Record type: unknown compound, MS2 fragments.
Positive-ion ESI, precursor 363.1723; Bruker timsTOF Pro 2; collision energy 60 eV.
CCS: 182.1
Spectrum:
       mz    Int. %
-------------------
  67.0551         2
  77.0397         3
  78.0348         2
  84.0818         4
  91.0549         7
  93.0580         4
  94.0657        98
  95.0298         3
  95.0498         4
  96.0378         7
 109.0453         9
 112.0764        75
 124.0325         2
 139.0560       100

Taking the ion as [M+H]+, the neutral mass is 363.1723 - 1.0073 = 362.1650 Da.
Formula: C19H23FN2O4, +2.3 ppm, RDBE 9 (one of 75 candidates at 10 ppm).
Assigned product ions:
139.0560 C8H8FO+, loss of C11H16N2O3
112.0764 C6H10NO+, loss of C13H14FNO3
109.0453 C7H6F+, loss of C12H18N2O4; fluorobenzyl
96.0378 C6H5F+, loss of C13H19N2O4
95.0298 C6H4F+, loss of C13H20N2O4
84.0818 C5H10N+, loss of C14H14FNO4
Fragment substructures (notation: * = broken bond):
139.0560 *Cc1ccc(OC)cc1F
109.0453 *Cc1ccc(*)cc1F
96.0378 *c1ccc(*)c(F)c1
95.0298 *c1ccc(*)c(F)c1
The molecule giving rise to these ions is COc1ccc(CC(=O)N2C(C(=O)NC3CC3)CC3OCCC32)c(F)c1 (C19H23FN2O4).
